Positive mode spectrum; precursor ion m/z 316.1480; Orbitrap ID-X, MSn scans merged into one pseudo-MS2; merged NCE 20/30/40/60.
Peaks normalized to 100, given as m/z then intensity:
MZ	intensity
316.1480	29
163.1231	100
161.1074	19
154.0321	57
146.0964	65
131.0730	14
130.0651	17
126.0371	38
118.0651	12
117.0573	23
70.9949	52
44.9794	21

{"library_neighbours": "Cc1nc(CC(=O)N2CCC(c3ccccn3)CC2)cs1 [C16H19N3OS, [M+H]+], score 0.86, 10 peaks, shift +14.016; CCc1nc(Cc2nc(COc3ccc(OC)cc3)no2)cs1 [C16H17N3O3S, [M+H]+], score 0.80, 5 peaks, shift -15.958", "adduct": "[M+H]+", "formula": "C17H21N3OS", "precursor_ion": "C17H22N3OS+", "fragments": "163.1231 C10H15N2+; 161.1074 C10H13N2+; 154.0321 C7H8NOS+; 146.0964 C10H12N+; 131.0730 C9H9N+; 130.0651 C9H8N+; 126.0371 C6H8NS+; 117.0573 C8H7N+", "smiles": "c1(C2CCN(C(=O)Cc3csc(CC)n3)CC2)ccccn1"}
